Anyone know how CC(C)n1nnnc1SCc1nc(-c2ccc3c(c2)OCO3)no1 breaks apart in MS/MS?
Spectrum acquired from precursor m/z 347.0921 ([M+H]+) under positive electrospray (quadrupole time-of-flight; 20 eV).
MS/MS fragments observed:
187.0453 6
185.0495 100
163.0505 5 C8H7N2O2+
161.0351 7 C8H5N2O2+
157.0544 10 C5H9N4S+
143.0025 79
115.0074 10 C2H3N4S+
114.9961 7 C3H3N2OS+
CCS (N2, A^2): 179.7
